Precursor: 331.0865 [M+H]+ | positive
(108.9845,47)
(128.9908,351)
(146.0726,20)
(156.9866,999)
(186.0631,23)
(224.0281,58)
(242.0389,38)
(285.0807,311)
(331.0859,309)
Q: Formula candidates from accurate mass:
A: C14H16ClFN2O4 (+2.9 ppm), C9H16F2N4O5S (-5.2 ppm), C12H18N4O3S2 (-8.5 ppm); 85 CHNOPSFCl formulas within 10 ppm
Q: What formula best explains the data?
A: C14H16ClFN2O4
Q: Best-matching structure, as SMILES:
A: CN(CC(=O)O)C1CN(C(=O)c2cccc(F)c2Cl)CC1O
Q: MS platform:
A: Bruker timsTOF Pro 2
Q: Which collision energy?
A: 20/40/60 eV combined
Q: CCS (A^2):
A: 170.8
